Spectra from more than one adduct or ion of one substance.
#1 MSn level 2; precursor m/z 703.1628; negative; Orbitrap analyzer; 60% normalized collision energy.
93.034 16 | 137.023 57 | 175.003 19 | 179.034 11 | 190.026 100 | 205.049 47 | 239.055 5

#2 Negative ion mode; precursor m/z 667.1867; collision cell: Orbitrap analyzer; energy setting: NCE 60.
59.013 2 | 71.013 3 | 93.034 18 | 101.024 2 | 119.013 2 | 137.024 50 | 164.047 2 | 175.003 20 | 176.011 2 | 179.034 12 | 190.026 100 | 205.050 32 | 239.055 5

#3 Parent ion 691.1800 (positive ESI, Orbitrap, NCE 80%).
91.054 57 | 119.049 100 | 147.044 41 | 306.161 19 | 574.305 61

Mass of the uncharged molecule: 668.1934 from 703.1628 as [M+Cl]-, 668.1940 from 667.1867 as [M-H]-, 668.1908 from 691.1800 as [M+Na]+.
{"formula": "C30H36O17", "fragments": "from the [M+Na]+ precursor, 147.044 C9H7O2+, 119.049 C8H7O+, 91.054 C7H7+", "class": "Phenylpropanoids and polyketides / Cinnamic acids and derivatives", "np_class": "Shikimates and Phenylpropanoids > Phenylpropanoids (C6-C3)", "smiles": "COc1cc(C=CC(=O)OC2C(O)C(CO)OC2(CO)OC2OC(COC(=O)c3ccc(O)cc3)C(O)C(O)C2O)cc(OC)c1O", "name": "Tenuifoliside B"}
